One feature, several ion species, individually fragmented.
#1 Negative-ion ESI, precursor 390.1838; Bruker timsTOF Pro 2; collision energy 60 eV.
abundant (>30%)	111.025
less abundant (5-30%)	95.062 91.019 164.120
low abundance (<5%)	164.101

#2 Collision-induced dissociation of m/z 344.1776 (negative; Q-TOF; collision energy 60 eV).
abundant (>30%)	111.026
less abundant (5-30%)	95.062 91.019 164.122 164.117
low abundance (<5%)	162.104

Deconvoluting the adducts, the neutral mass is 345.1856 from 390.1838 as [M+HCOO]-, 345.1849 from 344.1776 as [M-H]-.
{"formula": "C19H24FN3O2", "fragments": "from the [M+HCOO]- precursor, 164.120 C9H14N3-, 111.025 C6H4FO-, 95.062 C5H7N2-, 91.019 C6H3O-", "smiles": "Cc1cc(C2CCCN(C(=O)CCCOc3cccc(F)c3)C2)n[nH]1"}
